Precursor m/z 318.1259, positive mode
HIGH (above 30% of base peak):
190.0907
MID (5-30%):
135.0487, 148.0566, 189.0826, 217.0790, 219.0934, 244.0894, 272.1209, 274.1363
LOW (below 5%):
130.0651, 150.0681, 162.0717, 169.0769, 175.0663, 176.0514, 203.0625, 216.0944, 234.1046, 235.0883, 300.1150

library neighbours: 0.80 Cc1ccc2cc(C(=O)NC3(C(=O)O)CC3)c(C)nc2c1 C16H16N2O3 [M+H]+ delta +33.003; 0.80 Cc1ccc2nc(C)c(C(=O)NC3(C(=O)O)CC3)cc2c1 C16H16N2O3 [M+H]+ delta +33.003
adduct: [M+H]+
formula: C16H16FN3O3
fragments: 274.1363 C15H17FN3O+, 272.1209 C15H15FN3O+, 244.0894 C13H11FN3O+, 217.0790 C12H10FN2O+, 190.0907 C11H11FN2+
smiles: Cc1cc(C)n(-c2ccc(C(=O)NC3(C(=O)O)CC3)cc2F)n1
name: 1-[4-(3,5-dimethyl-1H-pyrazol-1-yl)-3-fluorobenzamido]cyclopropane-1-carboxylic acid
instrument: Bruker timsTOF Pro 2
collision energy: 40 eV
ccs: 179.9
